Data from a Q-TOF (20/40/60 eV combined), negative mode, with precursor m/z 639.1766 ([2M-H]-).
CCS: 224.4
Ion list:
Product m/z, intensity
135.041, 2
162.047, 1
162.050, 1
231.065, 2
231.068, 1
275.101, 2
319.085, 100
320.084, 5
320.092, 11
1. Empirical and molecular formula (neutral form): C14H13FN4O4
2. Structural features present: carboxylic acid, amide, benzene ring, morpholine, aryl fluoride
3. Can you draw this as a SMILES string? c1cc(F)ccc1-n1ncc(C(=O)N2CCOC(C(=O)O)C2)n1
